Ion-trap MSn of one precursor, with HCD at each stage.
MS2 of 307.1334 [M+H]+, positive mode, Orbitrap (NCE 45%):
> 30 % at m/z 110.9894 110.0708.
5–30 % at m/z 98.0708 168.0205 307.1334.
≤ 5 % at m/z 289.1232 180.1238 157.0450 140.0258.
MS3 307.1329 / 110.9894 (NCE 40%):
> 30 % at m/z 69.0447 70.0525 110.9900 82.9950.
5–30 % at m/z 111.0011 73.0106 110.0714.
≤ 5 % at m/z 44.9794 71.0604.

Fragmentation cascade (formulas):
C13H19N6OS+, minus C8H16N6 gives C5H3OS+
Question: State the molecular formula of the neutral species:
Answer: C13H18N6OS
Question: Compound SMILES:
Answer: CN(C)c1nc(CNC(=O)c2ccsc2)nc(N(C)C)n1
